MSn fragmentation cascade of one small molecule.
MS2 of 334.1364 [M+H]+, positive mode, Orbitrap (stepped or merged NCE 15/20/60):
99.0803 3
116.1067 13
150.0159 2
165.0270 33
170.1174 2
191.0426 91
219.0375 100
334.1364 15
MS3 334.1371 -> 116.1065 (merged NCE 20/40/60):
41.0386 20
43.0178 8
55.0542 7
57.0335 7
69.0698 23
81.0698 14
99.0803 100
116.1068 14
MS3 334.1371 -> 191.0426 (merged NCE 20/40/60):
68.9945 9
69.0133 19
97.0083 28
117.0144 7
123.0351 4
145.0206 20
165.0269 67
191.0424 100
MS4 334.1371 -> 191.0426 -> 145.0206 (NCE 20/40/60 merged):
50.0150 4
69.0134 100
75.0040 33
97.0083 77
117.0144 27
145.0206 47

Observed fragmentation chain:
C14H19F3N3O3+ -(C8H5F3N2O2)-> C6H14NO+
C14H19F3N3O3+ -(C7H13NO2)-> C7H6F3N2O+ -(C2H3F)-> C5H3F2N2O+
1. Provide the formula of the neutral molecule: C14H18F3N3O3
2. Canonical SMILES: CC(C(=O)NCC1CCOCC1)n1nc(C(F)(F)F)ccc1=O
